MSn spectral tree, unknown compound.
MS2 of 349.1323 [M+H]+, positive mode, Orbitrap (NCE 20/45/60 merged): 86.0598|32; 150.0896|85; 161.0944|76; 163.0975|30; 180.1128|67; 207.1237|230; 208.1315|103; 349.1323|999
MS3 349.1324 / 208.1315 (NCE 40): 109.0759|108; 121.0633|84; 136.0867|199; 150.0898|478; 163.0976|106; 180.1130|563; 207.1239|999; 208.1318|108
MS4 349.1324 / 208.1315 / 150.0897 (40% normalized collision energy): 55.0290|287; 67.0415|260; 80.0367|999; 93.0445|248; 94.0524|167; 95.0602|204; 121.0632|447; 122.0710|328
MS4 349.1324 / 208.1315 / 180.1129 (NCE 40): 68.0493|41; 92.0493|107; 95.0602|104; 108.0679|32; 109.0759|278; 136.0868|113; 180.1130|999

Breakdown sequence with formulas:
C16H21N4O3S+, minus C6H5O2S gives C10H16N4O+, minus C3H6O gives C7H10N4+
C16H21N4O3S+, minus C6H5O2S gives C10H16N4O+, minus CH2N gives C9H14N3O+
{"formula": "C16H20N4O3S", "smiles": "Cc1cc(N2CCOCC2)nc(CNS(=O)(=O)c2ccccc2)n1"}
